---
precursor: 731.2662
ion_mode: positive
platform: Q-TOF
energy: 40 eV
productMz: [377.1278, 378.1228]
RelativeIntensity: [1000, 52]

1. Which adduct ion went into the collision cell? [2M+Na]+
2. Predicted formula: C20H19FN2O3
3. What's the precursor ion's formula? C40H38F2N4NaO6+
